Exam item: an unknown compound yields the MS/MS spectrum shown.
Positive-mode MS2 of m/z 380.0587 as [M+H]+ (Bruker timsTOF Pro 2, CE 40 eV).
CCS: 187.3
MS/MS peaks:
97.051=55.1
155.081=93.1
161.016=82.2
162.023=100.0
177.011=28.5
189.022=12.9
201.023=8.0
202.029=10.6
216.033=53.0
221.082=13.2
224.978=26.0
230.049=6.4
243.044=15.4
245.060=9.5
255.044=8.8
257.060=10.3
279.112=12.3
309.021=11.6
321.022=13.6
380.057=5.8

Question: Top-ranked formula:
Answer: C15H14ClN5O3S
Question: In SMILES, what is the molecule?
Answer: CNC(=O)Cn1cnc(NS(=O)(=O)c2ccc(Cl)c3ccccc23)n1
